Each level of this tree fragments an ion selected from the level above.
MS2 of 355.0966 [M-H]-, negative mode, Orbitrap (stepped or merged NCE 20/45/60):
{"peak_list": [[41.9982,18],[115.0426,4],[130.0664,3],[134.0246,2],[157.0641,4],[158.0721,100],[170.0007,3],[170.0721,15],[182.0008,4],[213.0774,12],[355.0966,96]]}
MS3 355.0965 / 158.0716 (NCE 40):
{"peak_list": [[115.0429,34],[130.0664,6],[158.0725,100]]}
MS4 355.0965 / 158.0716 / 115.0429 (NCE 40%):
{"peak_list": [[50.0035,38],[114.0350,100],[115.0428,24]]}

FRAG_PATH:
C18H16ClN4O2-, minus C9H8ClNO2 gives C9H8N3-, minus CH3N2 gives C8H5N-
Formula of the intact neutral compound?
C18H17ClN4O2
SMILES:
COc1cc(Cl)cc(C(=O)NCCc2nc(-c3ccccc3)n[nH]2)c1
